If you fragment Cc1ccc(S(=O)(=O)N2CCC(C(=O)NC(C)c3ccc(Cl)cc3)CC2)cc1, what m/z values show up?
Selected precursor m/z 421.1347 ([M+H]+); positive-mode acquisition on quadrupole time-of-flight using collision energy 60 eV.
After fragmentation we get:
-----
77.039 | 18
82.065 | 5
91.054 | 63
103.054 | 100
139.031 | 63
155.016 | 20
-----
Collision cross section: 194.6
